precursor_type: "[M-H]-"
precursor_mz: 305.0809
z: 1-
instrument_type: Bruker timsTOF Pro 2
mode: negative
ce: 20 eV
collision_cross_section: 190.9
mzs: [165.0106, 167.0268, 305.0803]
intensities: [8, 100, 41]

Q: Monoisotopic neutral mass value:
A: 306.0884
Q: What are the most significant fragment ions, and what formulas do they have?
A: 167.0268 C9H8ClO-; 165.0106 C9H6ClO-
Q: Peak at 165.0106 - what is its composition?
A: C9H6ClO-
Q: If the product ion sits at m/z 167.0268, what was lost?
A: C5H6N4O
Q: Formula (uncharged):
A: C14H15ClN4O2
Q: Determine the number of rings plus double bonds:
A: 9
Q: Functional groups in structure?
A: amide; benzene ring; aryl chloride
Q: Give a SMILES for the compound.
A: Cn1nncc1CNC(=O)C1CCOc2ccc(Cl)cc21
